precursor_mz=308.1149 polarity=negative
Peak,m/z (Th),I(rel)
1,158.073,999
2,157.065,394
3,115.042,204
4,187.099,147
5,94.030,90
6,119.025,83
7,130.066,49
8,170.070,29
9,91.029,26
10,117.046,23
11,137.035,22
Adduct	[M-H]-
Neutral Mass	309.1226
Formula	C16H15N5O2
Smiles	n1c(-c2ccccc2)n[nH]c1CCNC(=O)c1ncccc1O
Instrument	Bruker timsTOF Pro 2
Collision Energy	60 eV
Ccs	174.9
